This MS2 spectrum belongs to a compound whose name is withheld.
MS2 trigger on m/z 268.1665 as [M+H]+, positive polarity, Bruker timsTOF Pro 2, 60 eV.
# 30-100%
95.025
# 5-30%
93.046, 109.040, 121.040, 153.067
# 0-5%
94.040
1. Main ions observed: 153.067 C7H9N2O2+; 121.040 C6H5N2O+; 109.040 C5H5N2O+; 95.025 C4H3N2O+; 93.046 C5H5N2+
2. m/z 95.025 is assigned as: C4H3N2O+
3. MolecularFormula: C13H21N3O3
4. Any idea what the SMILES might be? COCCn1ccc(C(=O)N2CCOCC(C)C2)n1
